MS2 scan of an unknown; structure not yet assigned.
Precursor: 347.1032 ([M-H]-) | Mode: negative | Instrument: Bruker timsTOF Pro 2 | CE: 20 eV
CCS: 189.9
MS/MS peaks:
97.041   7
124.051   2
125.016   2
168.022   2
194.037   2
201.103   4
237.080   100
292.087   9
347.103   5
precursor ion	C15H16ClN6O2-
fragments	237.080 C12H14ClN2O-; 201.103 C12H13N2O-
formula	C15H17ClN6O2
rdbe	10
groups	amide; benzene ring; piperazine; aryl chloride
smiles	Cc1cc(Cl)ccc1C(=O)N1CCN(C(=O)Cn2cnnn2)CC1
name	1-[4-(4-chloro-2-methylbenzoyl)piperazin-1-yl]-2-(1H-1,2,3,4-tetrazol-1-yl)ethan-1-one
